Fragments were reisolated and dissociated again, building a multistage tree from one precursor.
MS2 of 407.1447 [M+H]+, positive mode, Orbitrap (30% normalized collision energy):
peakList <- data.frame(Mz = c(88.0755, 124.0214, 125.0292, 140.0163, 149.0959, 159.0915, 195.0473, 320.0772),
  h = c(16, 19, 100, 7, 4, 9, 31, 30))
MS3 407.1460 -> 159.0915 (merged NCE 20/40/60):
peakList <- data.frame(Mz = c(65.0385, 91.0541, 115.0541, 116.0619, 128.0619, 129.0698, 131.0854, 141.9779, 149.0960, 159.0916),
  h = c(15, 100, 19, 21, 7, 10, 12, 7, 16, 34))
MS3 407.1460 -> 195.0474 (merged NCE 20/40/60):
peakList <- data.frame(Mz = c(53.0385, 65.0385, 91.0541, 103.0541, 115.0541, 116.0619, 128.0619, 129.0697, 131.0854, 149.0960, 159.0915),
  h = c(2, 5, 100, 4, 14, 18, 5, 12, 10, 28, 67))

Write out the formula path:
C20H27N2O3S2+ -(C10H16N2OS)-> C10H11O2S+
Question: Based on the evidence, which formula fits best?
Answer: C20H26N2O3S2
Question: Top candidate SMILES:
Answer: C1CN(C(CNS(=O)(=O)c2ccc3c(c2)CCCC3)c2cccs2)CCO1
